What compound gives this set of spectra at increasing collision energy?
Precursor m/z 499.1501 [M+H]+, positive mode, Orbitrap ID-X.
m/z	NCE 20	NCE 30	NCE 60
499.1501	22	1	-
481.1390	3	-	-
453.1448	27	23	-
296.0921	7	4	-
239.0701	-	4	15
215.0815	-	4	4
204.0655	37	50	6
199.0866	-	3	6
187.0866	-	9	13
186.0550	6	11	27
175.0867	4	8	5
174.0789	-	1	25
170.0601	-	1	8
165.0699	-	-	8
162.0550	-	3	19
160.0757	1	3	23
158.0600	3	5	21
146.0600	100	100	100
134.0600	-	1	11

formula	C28H22N2O7
smiles	O=C(COc1ccc2c(-c3ccccc3)cc(=O)oc2c1)NC(Cc1c[nH]c2ccc(O)cc12)C(=O)O
name	EiM07-29406
